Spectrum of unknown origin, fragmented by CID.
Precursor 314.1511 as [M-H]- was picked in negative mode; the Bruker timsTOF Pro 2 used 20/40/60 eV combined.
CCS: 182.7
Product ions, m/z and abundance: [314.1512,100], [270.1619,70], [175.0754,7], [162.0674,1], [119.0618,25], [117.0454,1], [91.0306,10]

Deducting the [M-H]- adduct from the precursor gives 314.1511 + 1.0073 = 315.1584 Da.
Note: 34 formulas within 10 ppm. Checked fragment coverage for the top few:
C17H21N3O3 +0.3 ppm, 100%
C14H22FN3O4 -3.4 ppm, 100%
C11H22N7O2P +3.5 ppm, 100%
Result: C17H21N3O3 (+0.3 ppm, RDBE 9). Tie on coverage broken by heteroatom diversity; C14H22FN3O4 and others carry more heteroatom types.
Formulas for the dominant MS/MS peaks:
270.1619 C16H20N3O-, loss of carbon dioxide (CO2)
119.0618 C7H7N2-, loss of C10H13NO3
91.0306 C5H3N2-, loss of C12H17NO3
Fragment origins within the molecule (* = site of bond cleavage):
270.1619 *C12CCCCC1CN(C(=O)c1ccnc(C3CC3)n1)C2
119.0618 *c1ccnc(C2CC2)n1
The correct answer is rac-(3aR,7aR)-2-(2-cyclopropylpyrimidine-4-carbonyl)-octahydro-1H-isoindole-3a-carboxylic acid, C17H21N3O3, SMILES O=C(c1ccnc(C2CC2)n1)N1CC2CCCCC2(C(=O)O)C1.
